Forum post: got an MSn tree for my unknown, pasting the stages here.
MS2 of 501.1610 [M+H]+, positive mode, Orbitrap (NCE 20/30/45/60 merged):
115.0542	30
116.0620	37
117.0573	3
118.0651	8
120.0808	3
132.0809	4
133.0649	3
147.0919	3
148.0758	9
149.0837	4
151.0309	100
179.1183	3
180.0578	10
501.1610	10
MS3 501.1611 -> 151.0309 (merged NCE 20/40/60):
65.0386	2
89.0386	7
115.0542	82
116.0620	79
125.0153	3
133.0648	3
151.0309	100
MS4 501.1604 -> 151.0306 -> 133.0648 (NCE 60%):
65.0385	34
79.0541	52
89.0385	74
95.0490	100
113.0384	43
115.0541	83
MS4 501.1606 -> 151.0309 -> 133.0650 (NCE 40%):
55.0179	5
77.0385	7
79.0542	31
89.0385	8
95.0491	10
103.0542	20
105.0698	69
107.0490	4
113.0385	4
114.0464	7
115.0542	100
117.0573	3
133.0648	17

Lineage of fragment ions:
C26H30ClN2O4S+ -(C17H22N2O4S)-> C9H8Cl+
MolecularFormula: C26H29ClN2O4S. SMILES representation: COc1ccc(S(=O)(=O)N(CCO)c2ccccc2CN(C)CC=Cc2ccc(Cl)cc2)cc1. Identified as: kn-93.
